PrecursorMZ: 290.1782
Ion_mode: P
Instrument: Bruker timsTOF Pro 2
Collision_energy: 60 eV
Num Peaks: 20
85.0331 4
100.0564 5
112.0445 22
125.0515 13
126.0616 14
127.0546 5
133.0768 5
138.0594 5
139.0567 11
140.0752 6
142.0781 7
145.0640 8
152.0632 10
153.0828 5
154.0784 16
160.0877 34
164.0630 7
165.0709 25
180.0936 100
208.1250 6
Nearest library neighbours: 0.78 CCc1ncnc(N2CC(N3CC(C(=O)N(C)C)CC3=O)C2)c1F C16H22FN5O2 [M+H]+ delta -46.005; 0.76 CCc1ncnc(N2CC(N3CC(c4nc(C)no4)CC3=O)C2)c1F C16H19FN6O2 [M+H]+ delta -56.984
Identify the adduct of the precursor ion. [M+H]+
Uncharged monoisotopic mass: 289.1703
Molecular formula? C15H20FN5
Write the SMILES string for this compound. CCc1ncnc(N2CCCC(n3cc(C)cn3)C2)c1F
